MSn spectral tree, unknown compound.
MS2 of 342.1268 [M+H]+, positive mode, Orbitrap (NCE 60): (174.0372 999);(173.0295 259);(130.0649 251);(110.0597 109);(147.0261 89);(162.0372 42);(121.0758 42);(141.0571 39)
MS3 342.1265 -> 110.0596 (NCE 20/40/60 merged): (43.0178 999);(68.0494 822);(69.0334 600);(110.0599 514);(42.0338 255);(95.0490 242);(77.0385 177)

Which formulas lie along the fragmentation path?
C18H20N3O2S+ -(C12H12N2OS)-> C6H8NO+
From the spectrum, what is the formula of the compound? C18H19N3O2S. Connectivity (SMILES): Cc1noc(C)c1CCC(=O)NCc1cccnc1-c1cccs1.
